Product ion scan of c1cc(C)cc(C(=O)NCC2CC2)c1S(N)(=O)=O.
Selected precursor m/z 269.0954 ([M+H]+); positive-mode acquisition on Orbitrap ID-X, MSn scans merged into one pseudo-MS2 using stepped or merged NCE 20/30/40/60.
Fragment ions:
Large (over 30%)	89.038 151.993 180.995 198.022
Medium (5 to 30%)	55.054 95.049 105.033 117.033 134.060 134.990 153.000 269.096
